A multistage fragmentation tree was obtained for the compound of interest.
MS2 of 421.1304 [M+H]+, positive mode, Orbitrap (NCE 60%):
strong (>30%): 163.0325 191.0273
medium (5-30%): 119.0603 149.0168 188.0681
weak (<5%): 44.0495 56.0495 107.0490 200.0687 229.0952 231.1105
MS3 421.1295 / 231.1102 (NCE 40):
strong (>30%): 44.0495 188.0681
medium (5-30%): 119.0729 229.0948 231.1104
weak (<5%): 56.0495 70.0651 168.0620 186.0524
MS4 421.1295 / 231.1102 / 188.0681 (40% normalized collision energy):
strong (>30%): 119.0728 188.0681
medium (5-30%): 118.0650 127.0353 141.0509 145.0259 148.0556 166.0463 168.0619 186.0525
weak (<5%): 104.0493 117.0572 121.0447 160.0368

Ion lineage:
C20H20F3N4OS+, minus C9H6N2OS gives C11H14F3N2+, minus C2H5N gives C9H9F3N+
Question: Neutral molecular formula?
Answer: C20H19F3N4OS
Question: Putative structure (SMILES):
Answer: O=C(CSc1nc2ccccc2[nH]1)N1CCN(c2cccc(C(F)(F)F)c2)CC1
